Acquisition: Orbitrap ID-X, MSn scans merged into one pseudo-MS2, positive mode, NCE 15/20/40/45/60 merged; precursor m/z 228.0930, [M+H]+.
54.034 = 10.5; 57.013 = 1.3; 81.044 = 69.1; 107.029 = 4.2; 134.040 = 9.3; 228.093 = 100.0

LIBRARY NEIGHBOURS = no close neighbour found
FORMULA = C13H10FN3
FRAGMENTS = 134.040 C8H5FN+, 107.029 C7H4F+, 81.044 C4H5N2+
RDBE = 10
CLASS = Benzene and substituted derivatives / Benzonitriles
SMILES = C1Cc2cncn2C1c1ccc(C#N)cc1F
NAME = osilodrostat
